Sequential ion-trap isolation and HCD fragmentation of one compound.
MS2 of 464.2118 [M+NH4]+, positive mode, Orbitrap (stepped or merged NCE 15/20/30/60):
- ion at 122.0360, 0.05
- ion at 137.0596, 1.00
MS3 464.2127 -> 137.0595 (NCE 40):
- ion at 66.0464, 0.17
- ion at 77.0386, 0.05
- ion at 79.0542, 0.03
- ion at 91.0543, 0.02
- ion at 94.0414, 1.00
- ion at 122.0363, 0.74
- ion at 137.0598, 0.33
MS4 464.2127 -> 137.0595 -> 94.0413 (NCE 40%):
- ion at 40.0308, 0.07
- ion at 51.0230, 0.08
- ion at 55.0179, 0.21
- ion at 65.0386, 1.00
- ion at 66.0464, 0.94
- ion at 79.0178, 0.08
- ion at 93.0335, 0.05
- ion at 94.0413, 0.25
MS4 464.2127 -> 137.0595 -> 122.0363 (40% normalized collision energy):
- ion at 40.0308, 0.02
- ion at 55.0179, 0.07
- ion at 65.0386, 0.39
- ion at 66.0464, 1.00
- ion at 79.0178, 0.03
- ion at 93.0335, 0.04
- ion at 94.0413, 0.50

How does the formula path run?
C20H34NO11+ -(C12H25NO9)-> C8H9O2+ -(C2H3O)-> C6H6O+
C20H34NO11+ -(C12H25NO9)-> C8H9O2+ -(CH3)-> C7H6O2+
{"formula": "C20H30O11", "class": "Benzenoids > Benzene and substituted derivatives", "smiles": "CCC(C)(O)C(O)C(=O)OCc1ccc(OC2OC(CO)C(O)C(O)C2O)c(OC)c1"}
